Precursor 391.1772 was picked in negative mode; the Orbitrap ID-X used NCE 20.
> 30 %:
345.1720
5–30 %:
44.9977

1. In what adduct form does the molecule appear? [M+HCOO]-
2. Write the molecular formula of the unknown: C21H22N4O
3. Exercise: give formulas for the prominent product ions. 345.1720 C21H21N4O-
4. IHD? 13
5. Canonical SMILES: CC(C)n1cnc2cc(CNC(=O)Cc3c[nH]c4ccccc34)ccc21
6. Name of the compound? 2-(1H-INDOL-3-YL)-N-{[1-(PROPAN-2-YL)-1H-1,3-BENZODIAZOL-5-YL]METHYL}ACETAMIDE
